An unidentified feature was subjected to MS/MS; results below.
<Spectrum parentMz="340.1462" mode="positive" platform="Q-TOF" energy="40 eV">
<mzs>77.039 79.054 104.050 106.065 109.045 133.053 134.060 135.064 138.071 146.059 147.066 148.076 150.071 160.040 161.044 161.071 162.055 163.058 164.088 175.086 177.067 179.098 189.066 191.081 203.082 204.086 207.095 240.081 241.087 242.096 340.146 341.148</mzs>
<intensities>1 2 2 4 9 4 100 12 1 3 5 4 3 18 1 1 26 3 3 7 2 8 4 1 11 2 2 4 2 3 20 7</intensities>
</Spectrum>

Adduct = [M+H]+
Formula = C19H18FN3O2
Smiles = Cc1ccc2oc(C(=O)N3CCNCC3c3cccc(F)c3)cc2n1
Name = 2-(3-fluorophenyl)-1-{5-methylfuro[3,2-b]pyridine-2-carbonyl}piperazine
